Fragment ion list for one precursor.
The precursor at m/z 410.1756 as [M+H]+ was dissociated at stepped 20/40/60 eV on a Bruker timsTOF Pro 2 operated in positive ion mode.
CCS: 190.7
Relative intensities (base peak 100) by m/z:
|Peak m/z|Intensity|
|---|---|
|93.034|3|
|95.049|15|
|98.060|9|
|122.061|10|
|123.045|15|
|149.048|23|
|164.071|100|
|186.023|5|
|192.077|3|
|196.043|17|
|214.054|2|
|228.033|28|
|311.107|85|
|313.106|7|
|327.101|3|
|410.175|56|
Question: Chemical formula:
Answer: C19H27N3O5S
Question: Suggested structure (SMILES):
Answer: COc1ccc(S(=O)(=O)N2CCCCC2C(=O)N2CCCC2)cc1NC(C)=O
